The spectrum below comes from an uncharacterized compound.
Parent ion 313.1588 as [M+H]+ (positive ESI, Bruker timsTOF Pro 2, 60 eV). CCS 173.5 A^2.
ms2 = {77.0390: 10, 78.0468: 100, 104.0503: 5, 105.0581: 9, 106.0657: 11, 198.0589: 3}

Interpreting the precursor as [M+H]+ gives M = 313.1588 - 1.0073, i.e. 312.1515 Da.
formula_candidates=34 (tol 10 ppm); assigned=C15H24N2O3S; error=+2.4 ppm; rdbe=5
Key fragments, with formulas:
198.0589 C9H12NO2S+, loss of C6H13NO
106.0657 C7H8N+, loss of C8H17NO3S
105.0581 C7H7N+, loss of C8H18NO3S
104.0503 C7H6N+, loss of C8H19NO3S
78.0468 C6H6+, loss of C9H19N2O3S
77.0390 C6H5+, loss of C9H20N2O3S; phenyl
Annotated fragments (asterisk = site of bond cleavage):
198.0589 *Cc1cccc(NS(=O)(=O)CC)c1
106.0657 *Cc1cccc(N*)c1
105.0581 *Cc1cccc(N*)c1
104.0503 *Cc1cccc(N*)c1
The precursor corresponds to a C15H24N2O3S species with structure CCS(=O)(=O)Nc1cccc(CN2CC(C)OC(C)C2)c1.
